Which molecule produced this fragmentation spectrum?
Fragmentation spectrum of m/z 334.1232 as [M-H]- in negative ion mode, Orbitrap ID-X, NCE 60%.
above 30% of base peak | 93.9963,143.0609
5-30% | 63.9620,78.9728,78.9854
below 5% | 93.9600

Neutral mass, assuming [M-H]-: 334.1232 + 1.0073 = 335.1305 Da.
Against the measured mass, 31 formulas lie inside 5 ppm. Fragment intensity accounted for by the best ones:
C16H21N3O3S +0.3 ppm, 100%
C8H23ClFN7O2S -0.5 ppm, 99%
C10H22N7O2PS +3.4 ppm, 99%
C9H18FN9O2S +4.9 ppm, 99%
Tie-break: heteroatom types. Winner C16H21N3O3S (+0.3 ppm, RDBE 8); runner-up C10H22N7O2PS needs more element kinds.
Breaking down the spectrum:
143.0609 C9H7N2-, loss of C7H13NO3S
93.9963 CH4NO2S-, loss of C15H16N2O
78.9854 CH3O2S-, loss of C15H17N3O
78.9728 HNO2S-, loss of C16H19N2O
63.9620 O2S-, loss of C16H20N3O
Putative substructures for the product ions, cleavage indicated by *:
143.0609 *n1ccnc1-c1ccccc1
93.9963 *NS(C)(=O)=O
78.9854 *S(C)(=O)=O
78.9728 *NS(*)(=O)=O
Spectrum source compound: S(C)(=O)(=O)NC1CC(Cn2ccnc2-c2ccccc2)CC1O, C16H21N3O3S.
